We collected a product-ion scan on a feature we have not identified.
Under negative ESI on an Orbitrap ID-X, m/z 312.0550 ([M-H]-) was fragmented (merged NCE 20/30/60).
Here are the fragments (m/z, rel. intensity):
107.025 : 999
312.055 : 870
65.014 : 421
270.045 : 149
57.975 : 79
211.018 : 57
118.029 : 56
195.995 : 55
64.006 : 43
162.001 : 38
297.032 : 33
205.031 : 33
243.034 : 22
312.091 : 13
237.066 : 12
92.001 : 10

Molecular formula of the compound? C14H11N5O2S. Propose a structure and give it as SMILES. COc1ccc(-c2nnc3sc(-c4cnoc4C)nn23)cc1.
